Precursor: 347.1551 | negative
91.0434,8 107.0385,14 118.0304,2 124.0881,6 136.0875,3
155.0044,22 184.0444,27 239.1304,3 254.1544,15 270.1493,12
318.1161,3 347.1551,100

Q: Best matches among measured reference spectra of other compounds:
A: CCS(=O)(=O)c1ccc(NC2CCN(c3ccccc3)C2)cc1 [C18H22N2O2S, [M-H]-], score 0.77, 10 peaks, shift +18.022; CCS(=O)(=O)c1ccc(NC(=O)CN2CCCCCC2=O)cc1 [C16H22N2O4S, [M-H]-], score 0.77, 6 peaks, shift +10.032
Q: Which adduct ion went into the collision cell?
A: [M-H]-
Q: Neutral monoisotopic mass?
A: 348.1620
Q: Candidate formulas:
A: C15H18F2N8 (+0.4 ppm), C17H24N4O2S (+1.1 ppm), C14H22F6N2O (-3.6 ppm), C16H29ClN2O2S (-4.2 ppm), C19H22F2N2O2 (-7.3 ppm); 57 CHNOPSFCl formulas within 10 ppm
Q: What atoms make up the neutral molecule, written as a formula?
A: C17H24N4O2S
Q: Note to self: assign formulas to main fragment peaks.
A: 184.0444 C8H10NO2S-, 124.0881 C6H10N3-, 91.0434 C6H5N-
Q: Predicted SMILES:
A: N(c1ccc(S(=O)(=O)CC)cc1)C1CCc2nc(C(C)C)nn2C1
Q: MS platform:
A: Bruker timsTOF Pro 2
Q: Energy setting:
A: stepped 20/40/60 eV
Q: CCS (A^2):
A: 194.2
